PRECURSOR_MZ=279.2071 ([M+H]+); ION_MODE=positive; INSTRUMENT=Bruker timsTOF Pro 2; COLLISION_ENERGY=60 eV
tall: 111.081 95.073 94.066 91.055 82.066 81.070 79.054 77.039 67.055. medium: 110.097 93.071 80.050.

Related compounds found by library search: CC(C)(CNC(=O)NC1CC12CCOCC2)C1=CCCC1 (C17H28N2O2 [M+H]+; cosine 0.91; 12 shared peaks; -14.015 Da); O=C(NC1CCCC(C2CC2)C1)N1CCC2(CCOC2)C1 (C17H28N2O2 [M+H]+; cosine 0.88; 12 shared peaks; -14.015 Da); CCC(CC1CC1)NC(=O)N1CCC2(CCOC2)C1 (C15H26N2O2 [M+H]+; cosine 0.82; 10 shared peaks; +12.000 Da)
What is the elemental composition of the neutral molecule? C16H26N2O2
Which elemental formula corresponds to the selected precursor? C16H27N2O2+
Best-matching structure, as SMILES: O=C(NC1CCC2(CC1)CC2)NC1CC12CCOCC2
